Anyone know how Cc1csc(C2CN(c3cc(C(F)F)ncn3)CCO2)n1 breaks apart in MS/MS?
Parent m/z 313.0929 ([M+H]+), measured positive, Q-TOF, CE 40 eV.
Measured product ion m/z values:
[124.0226,169]  [125.0521,114]  [158.0534,137]  [172.0688,453]  [200.0644,219]  [214.0793,999]  [242.0570,221]  [313.0935,222]
